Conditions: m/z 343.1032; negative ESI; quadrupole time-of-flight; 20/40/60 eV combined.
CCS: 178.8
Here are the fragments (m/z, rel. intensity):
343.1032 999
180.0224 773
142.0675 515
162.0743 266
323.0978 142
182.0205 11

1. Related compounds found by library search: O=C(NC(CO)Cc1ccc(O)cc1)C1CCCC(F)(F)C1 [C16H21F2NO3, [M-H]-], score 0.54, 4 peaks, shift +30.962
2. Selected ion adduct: [M-H]-
3. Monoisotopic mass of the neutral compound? 344.1103
4. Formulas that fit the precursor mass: C16H19ClF2N2O2 (+0.5 ppm), C10H17N8O4P (-1.6 ppm), C16H21FO5S (+3.2 ppm); 80 CHNOPSFCl formulas within 10 ppm
5. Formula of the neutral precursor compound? C16H19ClF2N2O2
6. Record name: (3R)-3-(3-chlorophenyl)-3-[(4,4-difluorocyclohexyl)formamido]propanamide
7. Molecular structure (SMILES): NC(=O)CC(NC(=O)C1CCC(F)(F)CC1)c1cccc(Cl)c1
